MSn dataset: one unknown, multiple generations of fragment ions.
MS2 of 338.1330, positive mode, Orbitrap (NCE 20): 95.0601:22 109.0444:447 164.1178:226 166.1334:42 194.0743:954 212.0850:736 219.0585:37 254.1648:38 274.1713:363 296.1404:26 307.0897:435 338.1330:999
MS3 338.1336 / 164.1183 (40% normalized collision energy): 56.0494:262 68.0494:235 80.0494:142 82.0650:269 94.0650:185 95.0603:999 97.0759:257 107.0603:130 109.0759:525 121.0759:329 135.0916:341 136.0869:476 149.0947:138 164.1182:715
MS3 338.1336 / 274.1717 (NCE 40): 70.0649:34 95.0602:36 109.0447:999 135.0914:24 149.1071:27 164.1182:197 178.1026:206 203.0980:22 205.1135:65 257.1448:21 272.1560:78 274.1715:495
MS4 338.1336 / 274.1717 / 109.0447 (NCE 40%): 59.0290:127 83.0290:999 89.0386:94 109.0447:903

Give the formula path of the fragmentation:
C16H21FN3O2S+, minus C7H7FO2S gives C9H14N3+
Adduct	[M+H]+
Formula	C16H20FN3O2S
Smiles	N1(S(=O)(=O)Cc2ccccc2F)CCCC(c2ccn(C)n2)C1
